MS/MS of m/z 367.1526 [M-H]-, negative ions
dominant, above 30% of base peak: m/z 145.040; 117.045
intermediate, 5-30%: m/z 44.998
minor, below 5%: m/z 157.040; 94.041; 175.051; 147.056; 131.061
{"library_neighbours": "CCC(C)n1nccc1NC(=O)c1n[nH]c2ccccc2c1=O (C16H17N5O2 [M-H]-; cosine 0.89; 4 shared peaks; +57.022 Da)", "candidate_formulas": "C11H25F4N4O3P (-0.4 ppm), C18H20N6O3 (+0.5 ppm), C18H28N2O2S2 (+1.8 ppm); 39 CHNOPSFCl formulas within 5 ppm", "formula": "C18H20N6O3", "fragments": "145.040 C8H5N2O-, 117.045 C7H5N2-", "smiles": "O=C(C(O)C(O)c1nc2ccccc2[nH]1)N1CCN(c2ncccn2)CC1", "instrument": "Orbitrap ID-X", "collision_energy": "NCE 60"}
